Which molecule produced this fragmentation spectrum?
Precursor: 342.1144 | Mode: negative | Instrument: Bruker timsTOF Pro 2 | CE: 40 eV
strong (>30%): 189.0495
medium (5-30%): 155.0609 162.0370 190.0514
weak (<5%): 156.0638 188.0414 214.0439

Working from [M-H]-: M = 342.1144 + 1.0073 = 343.1217 Da.
10 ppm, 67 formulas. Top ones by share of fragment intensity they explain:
C15H17N7OS +0.4 ppm, 100%
C14H19ClFN5O2 +1.6 ppm, 100%
C13H19FN5O3P +2.1 ppm, 100%
C12H15F2N7O3 +3.6 ppm, 100%
C16H18N5O2P +5.4 ppm, 100%
Fragment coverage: C15H17N7OS equals C12H15F2N7O3. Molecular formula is C15H17N7OS (+0.4 ppm, RDBE 11).
Top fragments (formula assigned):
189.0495 C10H9N2S-, loss of C5H7N5O
162.0370 C9H8NS-, loss of C6H8N6O
Give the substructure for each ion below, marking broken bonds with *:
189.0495 *Nc1ncc(-c2ccccc2C)s1
162.0370 *c1ncc(-c2ccccc2*)s1
Candidate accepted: Cc1ccccc1-c1cnc(NC(=O)NC(C)c2nnnn2C)s1, C15H17N7OS.
